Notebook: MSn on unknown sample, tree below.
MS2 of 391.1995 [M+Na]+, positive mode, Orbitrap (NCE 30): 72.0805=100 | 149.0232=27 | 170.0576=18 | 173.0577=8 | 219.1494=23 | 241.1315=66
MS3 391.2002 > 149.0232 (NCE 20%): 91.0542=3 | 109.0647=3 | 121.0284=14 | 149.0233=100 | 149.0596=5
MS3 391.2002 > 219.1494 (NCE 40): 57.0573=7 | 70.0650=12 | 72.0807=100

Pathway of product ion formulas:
C22H28N2NaO3+ -(C9H9NaO2)-> C13H19N2O+
State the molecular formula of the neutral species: C22H28N2O3. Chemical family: Benzenoids > Benzene and substituted derivatives > Benzoic acids and derivatives. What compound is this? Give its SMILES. COc1cccc(C(=O)NN(C(=O)c2cc(C)cc(C)c2)C(C)(C)C)c1C. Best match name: Methoxyfenozide.
